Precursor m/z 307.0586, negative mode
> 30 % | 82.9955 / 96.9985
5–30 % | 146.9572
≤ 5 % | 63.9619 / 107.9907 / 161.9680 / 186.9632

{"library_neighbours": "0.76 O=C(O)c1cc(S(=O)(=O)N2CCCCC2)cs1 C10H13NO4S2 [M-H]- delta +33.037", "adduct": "[M-H]-", "formula": "C14H16N2O2S2", "precursor_ion": "C14H15N2O2S2-", "rdbe": "8", "groups": "sulfonamide, benzene ring, thiophene", "smiles": "CCCN=C(NS(=O)(=O)c1cccs1)c1ccccc1", "name": "N-[phenyl(propylamino)methylene]-2-thiophenesulfonamide", "instrument": "Orbitrap ID-X", "collision_energy": "60% (normalized)"}
